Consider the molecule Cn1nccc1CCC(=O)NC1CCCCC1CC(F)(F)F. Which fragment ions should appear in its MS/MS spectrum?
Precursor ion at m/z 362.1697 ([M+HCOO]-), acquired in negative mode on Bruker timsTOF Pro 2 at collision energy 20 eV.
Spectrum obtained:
mass: 316.164 296.158 276.153 140.086 135.056
height: 42 100 49 3 22
annotation: [C15H21F3N3O-] [C15H20F2N3O-] - - [C7H7N2O-]
CCS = 181.4
